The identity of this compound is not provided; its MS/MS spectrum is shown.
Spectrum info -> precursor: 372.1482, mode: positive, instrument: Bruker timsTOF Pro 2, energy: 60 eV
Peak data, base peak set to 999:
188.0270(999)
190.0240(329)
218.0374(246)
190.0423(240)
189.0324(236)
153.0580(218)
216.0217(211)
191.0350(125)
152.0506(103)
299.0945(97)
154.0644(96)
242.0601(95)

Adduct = [M+H]+
Neutral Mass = 371.1401
Precursor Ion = C20H23ClN3O2+
Fragments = 299.0945 C17H16ClN2O+, 218.0374 C12H9ClNO+, 216.0217 C12H7ClNO+, 190.0423 C11H9ClN+, 188.0270 C11H7ClN+, 153.0580 C11H7N+, 152.0506 C11H6N+
Formula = C20H22ClN3O2
Rdbe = 11
Groups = amide, benzene ring, pyridine, aryl chloride
Smiles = c1cc(Cl)ccc1-c1cncc(C(=O)NC2(C(=O)NCC)CCCC2)c1
